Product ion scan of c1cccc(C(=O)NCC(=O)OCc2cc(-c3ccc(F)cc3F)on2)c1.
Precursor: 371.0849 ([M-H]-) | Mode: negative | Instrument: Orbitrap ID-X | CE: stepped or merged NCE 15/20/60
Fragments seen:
• 65.9979;5% (C3NO-)
• 116.0499;34% (C8H6N-)
• 132.0448;2% (C8H6NO-)
• 160.0395;100% (C9H6NO2-)
• 180.0258;4%
